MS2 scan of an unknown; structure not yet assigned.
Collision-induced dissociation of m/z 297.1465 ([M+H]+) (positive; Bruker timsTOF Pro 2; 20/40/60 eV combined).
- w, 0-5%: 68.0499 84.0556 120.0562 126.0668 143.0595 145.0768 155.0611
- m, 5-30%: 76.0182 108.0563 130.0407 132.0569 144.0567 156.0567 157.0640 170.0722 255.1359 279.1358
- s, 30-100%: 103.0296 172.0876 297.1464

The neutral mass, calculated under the [M+H]+ assumption, is 297.1465 - 1.0073 = 296.1392 Da.
Formula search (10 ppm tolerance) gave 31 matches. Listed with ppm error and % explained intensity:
C12H17FN6O2 -1.6 ppm, 94%
C15H16N6O +2.2 ppm, 100%
C13H21N4O2P -3.3 ppm, 94%
C14H20N2O5 +6.8 ppm, 87%
C12H20N6OS -9.1 ppm, 82%
Highest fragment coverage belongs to C15H16N6O, which deviates by +2.2 ppm and has RDBE 11.
Here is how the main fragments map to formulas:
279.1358 C15H15N6+, loss of water (H2O)
255.1359 C13H15N6+, loss of ketene (C2H2O)
172.0876 C10H10N3+, loss of C5H7N3O
170.0722 C10H8N3+, loss of C5H9N3O
144.0567 C8H6N3+, loss of C7H11N3O
132.0569 C7H6N3+, loss of C8H11N3O
130.0407 C7H4N3+, loss of C8H13N3O
108.0563 C5H6N3+, loss of C10H11N3O
103.0296 C6H3N2+, loss of C9H14N4O
Fragment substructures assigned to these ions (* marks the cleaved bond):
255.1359 *Nc1ccn(C2CCN(c3cccc(C#N)n3)C2)n1
172.0876 *C1CCN(c2cccc(C#N)n2)C1
170.0722 *C1CCN(c2cccc(C#N)n2)C1
103.0296 *c1cccc(C#N)n1
What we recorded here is N-{1-[1-(6-cyanopyridin-2-yl)pyrrolidin-3-yl]-1H-pyrazol-3-yl}acetamide, with formula C15H16N6O and SMILES CC(=O)Nc1ccn(C2CCN(c3cccc(C#N)n3)C2)n1.
